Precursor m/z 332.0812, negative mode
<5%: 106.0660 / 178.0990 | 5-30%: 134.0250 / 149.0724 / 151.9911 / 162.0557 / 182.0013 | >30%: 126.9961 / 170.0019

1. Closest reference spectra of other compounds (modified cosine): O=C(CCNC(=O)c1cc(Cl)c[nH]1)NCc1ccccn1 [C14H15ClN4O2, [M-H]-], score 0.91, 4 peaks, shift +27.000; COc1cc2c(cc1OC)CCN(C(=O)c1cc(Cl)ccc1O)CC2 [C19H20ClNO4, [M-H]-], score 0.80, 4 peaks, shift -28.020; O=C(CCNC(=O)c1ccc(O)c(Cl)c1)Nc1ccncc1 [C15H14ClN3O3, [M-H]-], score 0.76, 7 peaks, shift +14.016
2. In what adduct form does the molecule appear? [M-H]-
3. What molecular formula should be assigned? C16H16ClN3O3
4. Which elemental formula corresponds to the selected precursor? C16H15ClN3O3-
5. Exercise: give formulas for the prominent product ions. 170.0019 C7H5ClNO2-; 151.9911 C7H3ClNO-; 126.9961 C6H4ClO-
6. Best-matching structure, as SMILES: O=C(CCNC(=O)c1ccc(O)c(Cl)c1)NCc1cccnc1
7. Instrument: Bruker timsTOF Pro 2
8. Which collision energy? 40 eV
9. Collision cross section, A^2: 176.4
